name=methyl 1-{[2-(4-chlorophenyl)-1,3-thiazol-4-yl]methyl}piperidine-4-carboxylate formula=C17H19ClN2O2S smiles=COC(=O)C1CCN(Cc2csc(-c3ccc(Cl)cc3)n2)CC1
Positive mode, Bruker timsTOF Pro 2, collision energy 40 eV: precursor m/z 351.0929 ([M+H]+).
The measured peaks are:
```text
70.996  5
82.066  2 C5H8N+
138.011  7
156.103  2 C8H14NO2+
180.988  3
207.999  100 C10H7ClNS+
```
CCS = 185.3
